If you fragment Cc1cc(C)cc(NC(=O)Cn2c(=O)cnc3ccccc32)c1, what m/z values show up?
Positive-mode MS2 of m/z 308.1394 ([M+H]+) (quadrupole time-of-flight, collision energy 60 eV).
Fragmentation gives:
Strong (>30%): 92.0498,119.0604,131.0605,133.0765
Medium (5-30%): 65.0385,77.0391,91.0529,104.0500,105.0692,106.0642,107.0730,107.0859,118.0530,118.0663,147.0554
Weak (<5%): 79.0545
Ion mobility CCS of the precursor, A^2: 180.4
